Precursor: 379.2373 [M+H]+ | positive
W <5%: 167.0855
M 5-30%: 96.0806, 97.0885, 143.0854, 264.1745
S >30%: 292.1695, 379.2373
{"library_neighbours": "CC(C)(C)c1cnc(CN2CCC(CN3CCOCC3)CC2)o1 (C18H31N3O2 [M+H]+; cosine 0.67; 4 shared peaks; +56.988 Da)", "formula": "C24H30N2O2", "precursor_ion": "C24H31N2O2+", "fragments": "292.1695 C20H22NO+; 264.1745 C19H22N+; 167.0855 C13H11+; 97.0885 C6H11N+; 96.0806 C6H10N+", "class": "Benzenoids > Benzene and substituted derivatives > Diphenylmethanes", "smiles": "CCN1CC(CCN2CCOCC2)C(c2ccccc2)(c2ccccc2)C1=O", "name": "doxapram", "instrument": "Orbitrap ID-X", "collision_energy": "NCE 20"}
